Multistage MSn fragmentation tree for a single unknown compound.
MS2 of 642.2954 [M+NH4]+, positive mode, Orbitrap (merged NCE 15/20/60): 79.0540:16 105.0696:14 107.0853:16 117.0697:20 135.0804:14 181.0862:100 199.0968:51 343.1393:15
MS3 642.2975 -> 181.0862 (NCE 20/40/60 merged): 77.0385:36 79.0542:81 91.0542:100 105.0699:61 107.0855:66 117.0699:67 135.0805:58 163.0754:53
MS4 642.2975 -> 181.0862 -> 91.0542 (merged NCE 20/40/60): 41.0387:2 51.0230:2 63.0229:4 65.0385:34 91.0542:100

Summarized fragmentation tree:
C27H48NO16+ -(C17H35NO13)-> C10H13O3+ -(C3H6O3)-> C7H7+
Formula	C27H44O16
Np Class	Terpenoids > Monoterpenoids > Iridoids monoterpenoids
Smiles	CC(C)CC(=O)OC1OC=C(COC2OC(COC3OC(CO)C(O)C(O)C3O)C(O)C(O)C2O)C2CC(O)C(CO)C12
Name	Kanokoside D
